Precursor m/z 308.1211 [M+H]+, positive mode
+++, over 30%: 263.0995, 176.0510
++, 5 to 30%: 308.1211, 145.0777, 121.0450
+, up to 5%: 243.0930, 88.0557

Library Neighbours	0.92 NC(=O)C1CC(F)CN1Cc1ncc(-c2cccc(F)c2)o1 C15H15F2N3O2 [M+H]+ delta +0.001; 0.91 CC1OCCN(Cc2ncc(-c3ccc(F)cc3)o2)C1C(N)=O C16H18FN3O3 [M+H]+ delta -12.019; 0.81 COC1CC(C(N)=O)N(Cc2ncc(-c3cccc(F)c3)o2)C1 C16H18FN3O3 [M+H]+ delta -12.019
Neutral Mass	307.1132
Candidate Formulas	C18H17N3S (-1.6 ppm), C15H15F2N3O2 (+1.9 ppm), C9H17F4N3O4 (-5.5 ppm), C14H17N3O5 (-9.8 ppm); 39 CHNOPSFCl formulas within 10 ppm
Formula	C15H15F2N3O2
Neutral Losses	CH3NO (formamide (or NH3 + CO)) to 263.0995
Smiles	NC(=O)C1CC(F)CN1Cc1ncc(-c2ccccc2F)o1
Instrument	Bruker timsTOF Pro 2
Collision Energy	20 eV
Ccs	168.2
